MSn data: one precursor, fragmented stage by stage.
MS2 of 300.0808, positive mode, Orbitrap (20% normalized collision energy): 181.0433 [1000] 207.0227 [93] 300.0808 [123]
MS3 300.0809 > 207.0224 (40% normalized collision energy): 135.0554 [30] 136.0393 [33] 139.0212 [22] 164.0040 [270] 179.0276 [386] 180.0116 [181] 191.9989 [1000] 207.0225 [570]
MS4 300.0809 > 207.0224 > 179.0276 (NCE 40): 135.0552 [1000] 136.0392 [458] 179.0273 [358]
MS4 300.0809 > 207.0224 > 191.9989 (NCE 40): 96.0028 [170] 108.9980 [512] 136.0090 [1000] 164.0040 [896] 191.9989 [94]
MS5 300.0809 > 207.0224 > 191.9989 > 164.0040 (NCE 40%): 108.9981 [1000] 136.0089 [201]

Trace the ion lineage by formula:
C15H14N3O2S+ -(C6H7N)-> C9H7N2O2S+ -(CO)-> C8H7N2OS+
C15H14N3O2S+ -(C6H7N)-> C9H7N2O2S+ -(CH3)-> C8H4N2O2S+ -(CO)-> C7H4N2OS+
adduct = [M+H]+
formula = C15H13N3O2S
smiles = COc1ccc2nc(NC(=O)Nc3ccccc3)sc2c1
name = Frentizole
